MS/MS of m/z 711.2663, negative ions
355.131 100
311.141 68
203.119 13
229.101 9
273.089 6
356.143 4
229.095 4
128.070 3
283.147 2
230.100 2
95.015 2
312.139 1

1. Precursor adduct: [2M-H]-
2. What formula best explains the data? C19H20N2O5
3. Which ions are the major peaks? 355.131 C19H19N2O5-, 311.141 C18H19N2O3-, 203.119 C12H15N2O-
4. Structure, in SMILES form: Cc1ccc(C(=O)Nc2ccc(C(=O)N3CCC(C(=O)O)CC3)cc2)o1
5. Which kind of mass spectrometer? Bruker timsTOF Pro 2
6. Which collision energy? 60 eV
7. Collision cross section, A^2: 267.3
